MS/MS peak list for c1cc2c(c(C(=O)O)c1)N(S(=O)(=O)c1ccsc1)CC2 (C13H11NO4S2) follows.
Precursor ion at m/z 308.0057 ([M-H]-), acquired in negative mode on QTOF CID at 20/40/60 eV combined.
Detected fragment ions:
82.9965 27 C4H3S-
116.0509 13 C8H6N-
146.9586 46 C4H3O2S2-
162.9531 7
166.0661 2
198.0384 2
200.0541 8
264.0161 100 C12H10NO2S2-
